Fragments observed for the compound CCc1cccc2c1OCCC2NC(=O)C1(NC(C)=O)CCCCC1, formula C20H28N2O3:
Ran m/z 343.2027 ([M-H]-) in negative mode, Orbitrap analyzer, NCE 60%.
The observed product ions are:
data <- data.frame(peak_mz = c(41.998, 58.029, 106.042, 121.066, 131.037, 134.073, 135.081, 141.103, 146.061, 148.077, 165.103, 166.063, 166.087, 230.155),
  intensity = c(35, 3, 7, 35, 2, 32, 5, 50, 52, 100, 2, 4, 2, 49),
  assignment = c("CNO-", "C2H4NO-", "C7H6O-", "C8H9O-", NA, "C9H10O-", "C9H11O-", "C7H13N2O-", "C9H8NO-", "C9H10NO-", "C9H13N2O-", NA, "C9H12NO2-", "C15H20NO-"))
